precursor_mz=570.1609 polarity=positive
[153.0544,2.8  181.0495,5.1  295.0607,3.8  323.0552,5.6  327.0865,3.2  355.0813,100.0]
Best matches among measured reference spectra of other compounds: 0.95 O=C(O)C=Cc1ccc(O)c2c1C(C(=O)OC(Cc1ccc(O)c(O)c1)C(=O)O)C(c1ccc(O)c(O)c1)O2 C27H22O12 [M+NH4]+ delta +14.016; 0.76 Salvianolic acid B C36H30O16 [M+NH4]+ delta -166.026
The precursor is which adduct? [M+NH4]+
Candidate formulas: C20H25ClF4N8S2 (+0.5 ppm), C28H24O12 (+0.5 ppm), C19H24ClF3N8O4S (-2.0 ppm); 375 CHNOPSFCl formulas within 5 ppm
Neutral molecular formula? C28H24O12
Assign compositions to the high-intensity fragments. 355.0813 C19H15O7+; 327.0865 C18H15O6+; 323.0552 C18H11O6+; 295.0607 C17H11O5+; 181.0495 C9H9O4+
Class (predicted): 2-arylbenzofuran flavonoids
Substance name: Monomethyl lithospermate
Structure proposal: c1(O)ccc(CC(OC(=O)C=Cc2ccc(O)c3c2C(C(=O)OC)C(c2ccc(O)c(O)c2)O3)C(=O)O)cc1O
List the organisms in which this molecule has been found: Salvia miltiorrhiza, Lithospermum erythrorhizon
Instrument: Orbitrap ID-X
Which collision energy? NCE 15
